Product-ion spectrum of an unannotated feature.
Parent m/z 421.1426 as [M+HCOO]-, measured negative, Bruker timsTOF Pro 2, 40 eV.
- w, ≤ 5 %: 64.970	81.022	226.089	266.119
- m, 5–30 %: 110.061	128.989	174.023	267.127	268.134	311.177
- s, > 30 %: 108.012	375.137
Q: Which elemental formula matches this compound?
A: C19H24N2O4S
Q: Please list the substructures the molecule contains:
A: amide, sulfonamide, benzene ring, furan
Q: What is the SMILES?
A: Cc1cccc(C2(NC(=O)c3coc(S(=O)(=O)N(C)C)c3)CCCC2)c1
